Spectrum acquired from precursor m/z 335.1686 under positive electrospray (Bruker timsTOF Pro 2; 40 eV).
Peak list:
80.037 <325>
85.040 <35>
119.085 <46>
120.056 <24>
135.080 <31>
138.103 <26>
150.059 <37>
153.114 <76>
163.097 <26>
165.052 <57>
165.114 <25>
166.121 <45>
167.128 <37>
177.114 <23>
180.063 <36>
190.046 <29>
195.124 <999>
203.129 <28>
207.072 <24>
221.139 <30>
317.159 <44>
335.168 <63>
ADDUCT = [M+H]+
FORMULA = C17H20F2N4O
SMILES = CCc1nnc(N2CC(O)CC2c2ccc(F)c(F)c2)nc1CC
NAME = 1-(5,6-diethyl-1,2,4-triazin-3-yl)-5-(3,4-difluorophenyl)pyrrolidin-3-ol
